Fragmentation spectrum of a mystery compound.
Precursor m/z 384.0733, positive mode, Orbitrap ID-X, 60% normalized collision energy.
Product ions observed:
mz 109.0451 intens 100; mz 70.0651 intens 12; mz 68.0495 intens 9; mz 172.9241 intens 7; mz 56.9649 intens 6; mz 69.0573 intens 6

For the [M+H]+ case the neutral comes to 384.0733 - 1.0073 = 383.0660 Da.
Considering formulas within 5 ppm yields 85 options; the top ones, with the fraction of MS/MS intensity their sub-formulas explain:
C17H18FNO4S2 -0.3 ppm, 95%
C13H15F2NO10 -1.0 ppm, 90%
C9H11F6N5O5 -1.1 ppm, 90%
C12H19ClFN5O2S2 +2.0 ppm, 95%
C11H19FN5O3PS2 +2.4 ppm, 95%
Coverage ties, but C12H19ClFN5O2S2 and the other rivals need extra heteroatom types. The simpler C17H18FNO4S2 is right (-0.3 ppm; RDBE 9).
Fragment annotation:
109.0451 C7H6F+, loss of C10H13NO4S2; fluorobenzyl
70.0651 C4H8N+, loss of C13H11FO4S2; pyrrolinium (proline/pyrrolidine immonium)
69.0573 C4H7N+, loss of C13H12FO4S2
68.0495 C4H6N+, loss of C13H13FO4S2
Which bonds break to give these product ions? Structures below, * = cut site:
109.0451 *Cc1cccc(F)c1
70.0651 *C1CCN(*)C1
69.0573 *C1CCN(*)C1
68.0495 *C1CCN(*)C1
These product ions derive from O=S(=O)(c1ccccc1)C1CCN(S(=O)(=O)Cc2cccc(F)c2)C1, molecular formula C17H18FNO4S2.
